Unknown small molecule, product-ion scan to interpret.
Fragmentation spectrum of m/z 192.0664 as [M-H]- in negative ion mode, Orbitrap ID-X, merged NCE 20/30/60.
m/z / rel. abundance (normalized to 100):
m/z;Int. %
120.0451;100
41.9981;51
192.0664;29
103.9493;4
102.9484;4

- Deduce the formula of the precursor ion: C10H10NO3-
- Ion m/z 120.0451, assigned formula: C7H6NO-
- Hallmark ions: 41.9981 = cyanate
- Assigned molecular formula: C10H11NO3
- Anyone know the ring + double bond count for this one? 6
- Connectivity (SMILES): O=C(O)CCNC(=O)c1ccccc1
- Which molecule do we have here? Betamipron
